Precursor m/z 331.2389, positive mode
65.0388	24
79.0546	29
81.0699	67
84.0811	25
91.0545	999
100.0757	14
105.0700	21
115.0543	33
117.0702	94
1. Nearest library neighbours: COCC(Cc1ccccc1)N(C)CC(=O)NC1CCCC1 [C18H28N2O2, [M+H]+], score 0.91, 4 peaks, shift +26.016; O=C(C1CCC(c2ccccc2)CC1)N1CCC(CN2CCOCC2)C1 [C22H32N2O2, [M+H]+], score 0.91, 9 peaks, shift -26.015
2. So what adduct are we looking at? [M+H]+
3. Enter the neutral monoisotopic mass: 330.2307
4. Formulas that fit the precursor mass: C17H31FN2O3 (-0.7 ppm), C20H30N2O2 (+2.7 ppm), C19H35ClO2 (-2.8 ppm), C17H34N2O2S (-7.5 ppm), C25H30 (-9.5 ppm); 13 CHNOPSFCl formulas within 10 ppm
5. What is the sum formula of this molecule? C20H30N2O2
6. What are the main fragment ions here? 117.0702 C9H9+; 115.0543 C9H7+; 91.0545 C7H7+; 81.0699 C6H9+
7. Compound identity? dimethyl({[4-(4-phenylcyclohexanecarbonyl)morpholin-2-yl]methyl})amine
8. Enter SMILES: CN(C)CC1CN(C(=O)C2CCC(c3ccccc3)CC2)CCO1
9. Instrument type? Bruker timsTOF Pro 2
10. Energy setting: 60 eV
11. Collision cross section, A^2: 187.5
